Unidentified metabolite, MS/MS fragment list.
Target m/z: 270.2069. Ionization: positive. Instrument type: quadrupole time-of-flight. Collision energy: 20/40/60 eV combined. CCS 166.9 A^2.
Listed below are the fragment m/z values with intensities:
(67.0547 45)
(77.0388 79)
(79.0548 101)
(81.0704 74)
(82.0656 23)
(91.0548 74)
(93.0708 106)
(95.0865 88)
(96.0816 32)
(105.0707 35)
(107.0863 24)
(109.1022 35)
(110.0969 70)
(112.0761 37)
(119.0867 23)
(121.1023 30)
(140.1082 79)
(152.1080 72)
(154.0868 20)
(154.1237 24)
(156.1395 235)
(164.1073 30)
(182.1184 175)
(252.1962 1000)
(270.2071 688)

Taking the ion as [M+H]+, the neutral mass is 270.2069 - 1.0073 = 269.1996 Da.
Formula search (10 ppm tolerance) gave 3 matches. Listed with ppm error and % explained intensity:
C15H27NO3 +2.0 ppm, 90%
C13H24FN5 -7.2 ppm, 52%
C8H24FN7O2 +7.7 ppm, 53%
Peak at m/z 156.1395: consistent with C9H18NO+ from C15H27NO3, impossible for C8H24FN7O2.
C15H27NO3 was retained as the molecular formula: +2.0 ppm, RDBE 3, best fragment agreement.
Key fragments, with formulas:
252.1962 C15H26NO2+, loss of water (H2O)
182.1184 C10H16NO2+, loss of C5H12O
156.1395 C9H18NO+, loss of C6H10O2
93.0708 C7H9+, loss of C8H19NO3
79.0548 C6H7+, loss of C9H21NO3
So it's CC(C)C(O)CC(=O)N1CCC2(CCOCC2)CC1, which fits C15H27NO3.
